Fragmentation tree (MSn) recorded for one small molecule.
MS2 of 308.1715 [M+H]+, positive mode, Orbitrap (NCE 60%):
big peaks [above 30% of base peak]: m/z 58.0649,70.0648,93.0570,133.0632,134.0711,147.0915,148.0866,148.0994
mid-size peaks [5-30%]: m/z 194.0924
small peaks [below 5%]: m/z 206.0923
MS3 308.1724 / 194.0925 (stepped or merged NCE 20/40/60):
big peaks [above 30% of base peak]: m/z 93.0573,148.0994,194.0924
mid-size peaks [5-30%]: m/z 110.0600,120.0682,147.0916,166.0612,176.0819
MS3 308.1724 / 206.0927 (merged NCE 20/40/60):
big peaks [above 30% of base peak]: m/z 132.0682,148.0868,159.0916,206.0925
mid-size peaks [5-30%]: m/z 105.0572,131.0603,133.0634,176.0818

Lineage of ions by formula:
C14H22N5O3+, minus C5H10N2O gives C9H12N3O2+
C14H22N5O3+, minus C4H10N2O gives C10H12N3O2+
{"formula": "C14H21N5O3", "smiles": "CNC(=O)CN1CCCN(c2nccc(C)c2[N+](=O)[O-])CC1"}
